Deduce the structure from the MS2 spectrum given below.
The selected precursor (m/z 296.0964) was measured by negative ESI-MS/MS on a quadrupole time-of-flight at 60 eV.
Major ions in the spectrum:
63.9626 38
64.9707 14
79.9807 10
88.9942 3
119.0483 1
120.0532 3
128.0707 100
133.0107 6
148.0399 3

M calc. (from [M-H]-): 296.0964 + 1.0073 = 297.1037 Da
Entry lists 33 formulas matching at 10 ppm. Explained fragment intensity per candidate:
C14H19NO4S +0.7 ppm, 98%
C8H20N5O3PS +4.1 ppm, 95%
C12H18F3NO2S +8.9 ppm, 95%
C10H15N7O2S +9.7 ppm, 100%
Fragment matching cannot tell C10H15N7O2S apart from C14H19NO4S; the correct formula is C14H19NO4S (+0.7 ppm, RDBE 6).
With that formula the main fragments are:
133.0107 C8H5S-, loss of C6H13NO4
128.0707 C6H10NO2-, loss of C8H8O2S
79.9807 H2NO2S-, loss of C14H16O2
64.9707 HO2S-, loss of C14H17NO2
63.9626 O2S-, loss of C14H18NO2
Substructure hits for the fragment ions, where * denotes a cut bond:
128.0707 *N1CCC(C(=O)O)CC1
Structure: O=C(O)C1CCN(S(=O)(=O)CCc2ccccc2)CC1 (C14H19NO4S).
